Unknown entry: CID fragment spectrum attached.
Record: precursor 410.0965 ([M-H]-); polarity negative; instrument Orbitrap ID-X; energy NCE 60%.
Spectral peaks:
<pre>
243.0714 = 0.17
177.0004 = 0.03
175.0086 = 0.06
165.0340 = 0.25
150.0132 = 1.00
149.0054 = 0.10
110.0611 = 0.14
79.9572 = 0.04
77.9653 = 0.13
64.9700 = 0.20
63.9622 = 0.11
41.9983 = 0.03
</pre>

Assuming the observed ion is [M-H]-, M is 410.0965 + 1.0073 = 411.1038 Da.
105 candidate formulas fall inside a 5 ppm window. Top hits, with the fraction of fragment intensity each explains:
C16H21N5O4S2 +0.7 ppm, 100%
C15H23ClFN3O5S +1.7 ppm, 100%
C14H23FN3O6PS +2.1 ppm, 100%
Parsimony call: C16H21N5O4S2 (+0.7 ppm, RDBE 9) beats C15H23ClFN3O5S, which covers the fragments equally but needs more heteroatom kinds.
Taking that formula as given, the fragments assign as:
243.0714 C12H11N4S-, loss of C4H9NO4S
165.0340 C4H9N2O3S-, loss of C12H11N3OS
150.0132 C6H4N3S-, loss of C10H16N2O4S
149.0054 C6H3N3S-, loss of C10H17N2O4S
110.0611 C6H8NO-, loss of C10H12N4O3S2
79.9572 O3S-, loss of C16H20N5OS
77.9653 NO2S-, loss of C16H20N4O2S
64.9700 HO2S-, loss of C16H19N5O2S
63.9622 O2S-, loss of C16H20N5O2S
Substructures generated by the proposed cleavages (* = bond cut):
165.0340 *N(*)S(=O)(=O)N1CCOCC1
150.0132 *Nc1cccc2nsnc12
149.0054 *Nc1cccc2nsnc12
110.0611 *C(=O)C1CCN(*)CC1
Annotated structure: N-(2,1,3-BENZOTHIADIAZOL-4-YL)-1-(MORPHOLINE-4-SULFONYL)PIPERIDINE-4-CARBOXAMIDE (C16H21N5O4S2), c12nsnc1cccc2NC(=O)C1CCN(S(=O)(=O)N2CCOCC2)CC1
